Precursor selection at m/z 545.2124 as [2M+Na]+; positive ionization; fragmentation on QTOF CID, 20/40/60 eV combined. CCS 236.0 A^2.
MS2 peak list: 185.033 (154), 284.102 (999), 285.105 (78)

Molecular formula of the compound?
C13H15N3O3
Which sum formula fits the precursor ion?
C26H30N6NaO6+
Which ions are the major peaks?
284.102 C13H15N3NaO3+
Structure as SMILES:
CC(C)C(NC(=O)c1cn2ccccc2n1)C(=O)O
